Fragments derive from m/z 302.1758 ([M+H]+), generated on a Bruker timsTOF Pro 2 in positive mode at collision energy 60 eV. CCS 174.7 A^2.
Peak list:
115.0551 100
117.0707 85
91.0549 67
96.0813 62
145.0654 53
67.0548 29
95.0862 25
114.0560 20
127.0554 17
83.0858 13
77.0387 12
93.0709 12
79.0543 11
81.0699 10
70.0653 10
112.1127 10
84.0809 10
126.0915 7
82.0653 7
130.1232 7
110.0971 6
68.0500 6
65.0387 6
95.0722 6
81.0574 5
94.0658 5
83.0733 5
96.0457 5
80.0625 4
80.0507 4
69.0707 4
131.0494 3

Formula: C18H23NO3. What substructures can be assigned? amide; alcohol; benzene ring; piperidine; furan. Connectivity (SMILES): CC(C(=O)N1CCC(C)(CO)CC1)c1cc2ccccc2o1.
